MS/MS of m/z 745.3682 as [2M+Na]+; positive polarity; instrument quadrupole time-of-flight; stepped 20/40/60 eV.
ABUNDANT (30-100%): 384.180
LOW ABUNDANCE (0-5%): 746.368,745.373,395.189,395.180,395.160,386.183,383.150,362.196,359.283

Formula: C21H23N5O
